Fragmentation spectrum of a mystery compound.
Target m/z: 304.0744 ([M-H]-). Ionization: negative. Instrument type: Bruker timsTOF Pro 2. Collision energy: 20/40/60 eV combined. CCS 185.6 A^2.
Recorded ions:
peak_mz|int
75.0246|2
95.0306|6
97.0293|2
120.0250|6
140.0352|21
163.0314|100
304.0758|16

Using [M-H]-, the arithmetic 304.0744 + 1.0073 gives 305.0817 Da for M.
formula_candidates=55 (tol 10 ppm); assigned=C14H12FN3O4; error=+1.6 ppm; rdbe=10
Explaining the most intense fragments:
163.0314 C8H4FN2O-, loss of C6H7NO3
140.0352 C6H6NO3-, loss of C8H5FN2O
95.0306 C6H4F-, loss of C8H7N3O4
Everything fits O=C(NC1CC(C(=O)O)C1)c1noc(-c2cccc(F)c2)n1, a C14H12FN3O4 molecule.
